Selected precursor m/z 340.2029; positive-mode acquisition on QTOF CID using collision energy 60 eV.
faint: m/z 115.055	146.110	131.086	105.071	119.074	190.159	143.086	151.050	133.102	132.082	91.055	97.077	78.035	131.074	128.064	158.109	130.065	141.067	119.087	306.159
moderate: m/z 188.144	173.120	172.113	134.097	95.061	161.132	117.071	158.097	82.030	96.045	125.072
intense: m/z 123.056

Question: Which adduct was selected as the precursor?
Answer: [M+H]+
Question: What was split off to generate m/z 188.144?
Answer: C7H8N2O2
Question: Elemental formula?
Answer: C20H25N3O2
Question: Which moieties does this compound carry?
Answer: amide; benzene ring
Question: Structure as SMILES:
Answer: Cc1nc(C(=O)N2CCc3ccc(C(C)(C)C)cc3C2)c(=O)[nH]c1C
